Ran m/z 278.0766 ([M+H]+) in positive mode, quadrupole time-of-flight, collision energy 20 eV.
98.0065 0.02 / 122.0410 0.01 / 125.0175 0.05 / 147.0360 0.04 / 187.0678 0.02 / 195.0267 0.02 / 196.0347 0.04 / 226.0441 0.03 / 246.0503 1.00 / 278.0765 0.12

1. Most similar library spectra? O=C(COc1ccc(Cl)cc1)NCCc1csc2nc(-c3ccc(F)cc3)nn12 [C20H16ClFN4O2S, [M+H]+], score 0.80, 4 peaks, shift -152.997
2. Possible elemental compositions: C15H16ClNS (+0.5 ppm), C12H11N3O5 (-2.0 ppm), C13H12FN3OS (+2.9 ppm), C8H18F2NO3PS (-7.2 ppm), C15H10F3NO (-7.7 ppm); 35 CHNOPSFCl formulas within 10 ppm
3. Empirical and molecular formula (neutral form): C13H12FN3OS
4. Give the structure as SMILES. COCC#CCSc1nnc(-c2ccccc2F)[nH]1
